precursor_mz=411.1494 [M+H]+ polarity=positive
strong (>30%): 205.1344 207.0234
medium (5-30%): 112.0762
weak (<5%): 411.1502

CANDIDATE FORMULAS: C12H24FN8O3PS (+1.8 ppm), C21H22N4O3S (+2.1 ppm), C13H20F6N4O4 (+7.9 ppm), C12H24Cl2N10O2 (-9.6 ppm); 178 CHNOPSFCl formulas within 10 ppm
FORMULA: C21H22N4O3S
FRAGMENTS: 205.1344 C12H17N2O+, 112.0762 C6H10NO+
SMILES: COc1cccc2sc(NC(=O)N3CCC(C(=O)Nc4ccccc4)CC3)nc12
INSTRUMENT: Bruker timsTOF Pro 2
COLLISION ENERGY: 20 eV
CCS: 191.3
